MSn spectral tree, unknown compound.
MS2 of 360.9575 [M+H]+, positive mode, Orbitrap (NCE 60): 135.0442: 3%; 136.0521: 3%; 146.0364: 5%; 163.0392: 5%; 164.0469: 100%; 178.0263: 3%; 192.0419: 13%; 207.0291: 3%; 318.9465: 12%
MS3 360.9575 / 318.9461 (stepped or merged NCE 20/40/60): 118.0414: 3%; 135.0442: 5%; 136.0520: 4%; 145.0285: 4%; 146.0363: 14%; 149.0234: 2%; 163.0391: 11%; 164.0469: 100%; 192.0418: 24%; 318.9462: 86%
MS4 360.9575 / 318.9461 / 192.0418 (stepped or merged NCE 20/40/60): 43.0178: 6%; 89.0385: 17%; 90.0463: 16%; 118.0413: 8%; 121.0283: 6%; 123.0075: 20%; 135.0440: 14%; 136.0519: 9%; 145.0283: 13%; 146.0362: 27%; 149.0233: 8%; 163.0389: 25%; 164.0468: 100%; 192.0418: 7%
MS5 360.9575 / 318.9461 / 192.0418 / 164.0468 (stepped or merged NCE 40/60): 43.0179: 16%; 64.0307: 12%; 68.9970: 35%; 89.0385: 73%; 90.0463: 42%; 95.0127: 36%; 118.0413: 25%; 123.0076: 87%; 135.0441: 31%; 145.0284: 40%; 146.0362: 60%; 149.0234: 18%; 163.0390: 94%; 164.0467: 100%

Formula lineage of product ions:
C12H10IO5+, minus C2H2O gives C10H8IO4+, minus I gives C10H8O4+, minus CO gives C9H8O3+
Q: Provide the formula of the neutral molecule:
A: C12H9IO5
Q: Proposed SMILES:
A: c12c(OC(C)=O)cc(O)c(I)c1oc(C)cc2=O
